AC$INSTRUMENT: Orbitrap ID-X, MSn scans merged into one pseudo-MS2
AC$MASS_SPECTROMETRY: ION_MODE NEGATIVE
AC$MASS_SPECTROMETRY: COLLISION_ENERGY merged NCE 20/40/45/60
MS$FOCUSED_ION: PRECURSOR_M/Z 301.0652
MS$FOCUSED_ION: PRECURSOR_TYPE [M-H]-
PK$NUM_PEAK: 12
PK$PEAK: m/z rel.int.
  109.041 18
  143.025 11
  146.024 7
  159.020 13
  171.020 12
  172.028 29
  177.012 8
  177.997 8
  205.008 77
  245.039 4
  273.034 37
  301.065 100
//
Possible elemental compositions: C15H14N2O3S (-0.1 ppm), C12H18ClF3OS (+1.9 ppm), C10H14F4N2O2S (+4.2 ppm); 31 CHNOPSFCl formulas within 5 ppm
So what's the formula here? C15H14N2O3S
Which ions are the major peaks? 273.034 C13H9N2O3S-; 245.039 C12H9N2O2S-; 205.008 C9H5N2O2S-; 177.012 C8H5N2OS-
Calculate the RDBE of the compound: 10
Structure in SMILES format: O=C(Nc1nc(-c2ccc3c(c2)OCCO3)cs1)C1CC1
